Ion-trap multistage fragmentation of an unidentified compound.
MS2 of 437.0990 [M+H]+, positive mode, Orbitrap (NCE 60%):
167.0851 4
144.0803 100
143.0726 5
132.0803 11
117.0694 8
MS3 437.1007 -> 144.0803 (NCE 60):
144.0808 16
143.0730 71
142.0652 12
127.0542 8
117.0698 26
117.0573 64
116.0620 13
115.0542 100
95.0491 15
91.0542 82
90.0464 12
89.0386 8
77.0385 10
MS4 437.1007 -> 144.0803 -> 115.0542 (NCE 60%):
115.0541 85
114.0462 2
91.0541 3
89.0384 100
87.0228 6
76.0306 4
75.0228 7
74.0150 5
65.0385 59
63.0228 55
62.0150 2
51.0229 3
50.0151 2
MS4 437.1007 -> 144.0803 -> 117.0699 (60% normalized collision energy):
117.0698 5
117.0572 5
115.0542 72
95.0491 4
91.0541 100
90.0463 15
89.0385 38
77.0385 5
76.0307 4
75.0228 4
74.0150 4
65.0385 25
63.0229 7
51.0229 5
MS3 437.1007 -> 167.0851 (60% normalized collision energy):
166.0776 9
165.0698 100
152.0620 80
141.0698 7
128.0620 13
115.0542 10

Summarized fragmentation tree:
C20H22FN2O4S2+ -(C10H12FNO4S2)-> C10H10N+ -(CH3N)-> C9H7+
C20H22FN2O4S2+ -(C10H12FNO4S2)-> C10H10N+ -(CHN)-> C9H9+
Formula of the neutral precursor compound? C20H21FN2O4S2. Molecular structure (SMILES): O=S1(=O)CC(NCCc2c[nH]c3ccccc23)C(S(=O)(=O)c2ccc(F)cc2)C1.
